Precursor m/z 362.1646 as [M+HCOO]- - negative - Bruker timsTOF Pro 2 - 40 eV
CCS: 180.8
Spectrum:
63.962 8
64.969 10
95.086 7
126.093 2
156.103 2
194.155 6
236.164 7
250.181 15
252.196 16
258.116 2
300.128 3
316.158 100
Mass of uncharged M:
317.1661
Precursor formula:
C16H28NO6S-
Main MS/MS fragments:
316.158 C15H26NO4S-; 252.196 C15H26NO2-; 250.181 C15H24NO2-; 236.164 C14H22NO2-; 194.155 C12H20NO-; 95.086 C7H11-; 64.969 HO2S-; 63.962 O2S-
Can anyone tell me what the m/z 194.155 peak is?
C12H20NO-
Losses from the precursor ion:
CH2O2 (formic acid from the adduct) to 316.158
Which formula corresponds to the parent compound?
C15H27NO4S
Degrees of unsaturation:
3
What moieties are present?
amide; sulfone; alcohol
Predicted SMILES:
CC(C)C(NC(=O)C1CC12CCS(=O)(=O)CC2)C(C)(C)O
